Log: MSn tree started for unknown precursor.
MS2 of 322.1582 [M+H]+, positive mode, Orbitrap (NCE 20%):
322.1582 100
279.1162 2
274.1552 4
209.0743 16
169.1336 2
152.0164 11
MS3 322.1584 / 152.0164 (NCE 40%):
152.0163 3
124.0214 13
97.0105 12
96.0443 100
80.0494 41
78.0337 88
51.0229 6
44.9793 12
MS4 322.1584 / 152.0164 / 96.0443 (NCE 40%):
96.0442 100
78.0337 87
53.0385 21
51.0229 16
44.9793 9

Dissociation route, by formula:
C16H24N3O2S+, minus C9H18N2O gives C7H6NOS+, minus C2S gives C5H6NO+
- What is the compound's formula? C16H23N3O2S
- Structure, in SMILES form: CSc1ncccc1C(=O)N1CCCN(C2CCOC2)CC1
